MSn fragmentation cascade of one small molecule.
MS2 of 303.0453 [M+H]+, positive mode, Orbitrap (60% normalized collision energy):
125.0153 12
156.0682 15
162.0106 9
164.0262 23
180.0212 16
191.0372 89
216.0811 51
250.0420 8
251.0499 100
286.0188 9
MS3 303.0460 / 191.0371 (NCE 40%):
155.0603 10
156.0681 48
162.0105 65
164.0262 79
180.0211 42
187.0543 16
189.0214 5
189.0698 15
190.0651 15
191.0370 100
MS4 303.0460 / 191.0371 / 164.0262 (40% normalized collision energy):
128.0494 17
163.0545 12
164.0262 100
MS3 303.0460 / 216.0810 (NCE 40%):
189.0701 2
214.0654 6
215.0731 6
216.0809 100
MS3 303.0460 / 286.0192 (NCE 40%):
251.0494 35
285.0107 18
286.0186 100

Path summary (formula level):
C16H13Cl2N2+, minus C6H5Cl gives C10H8ClN2+, minus CHN gives C9H7ClN+
C16H13Cl2N2+, minus Cl2H3N gives C16H10N+
C16H13Cl2N2+, minus H3N gives C16H10Cl2N+
Composition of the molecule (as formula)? C16H12Cl2N2. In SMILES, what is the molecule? Nc1nc2cc(Cl)ccc2cc1Cc1ccc(Cl)cc1. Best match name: 7-chloro-3-(4-chlorobenzyl)-2-quinolinamine.
